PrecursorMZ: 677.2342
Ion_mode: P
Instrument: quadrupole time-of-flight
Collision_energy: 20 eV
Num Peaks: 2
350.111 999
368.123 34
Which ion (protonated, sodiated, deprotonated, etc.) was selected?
[2M+Na]+
State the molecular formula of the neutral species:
C17H17N3O4
